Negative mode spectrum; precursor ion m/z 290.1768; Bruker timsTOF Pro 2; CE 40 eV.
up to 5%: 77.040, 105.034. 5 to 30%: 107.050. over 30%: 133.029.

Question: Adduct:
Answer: [M-H]-
Question: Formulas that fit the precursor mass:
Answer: C14H26FNO4 (-1.8 ppm), C17H25NO3 (+2.2 ppm), C15H27F2NS (+2.9 ppm), C10H22FN7O2 (+7.5 ppm); 9 CHNOPSFCl formulas within 10 ppm
Question: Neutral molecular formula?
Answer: C17H25NO3
Question: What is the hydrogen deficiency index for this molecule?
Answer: 6
Question: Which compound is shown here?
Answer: N-(cyclohexylmethyl)-N-(2-hydroxyethyl)-2-(2-hydroxyphenyl)acetamide
Question: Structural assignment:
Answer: C1CCCC(CN(CCO)C(=O)Cc2ccccc2O)C1
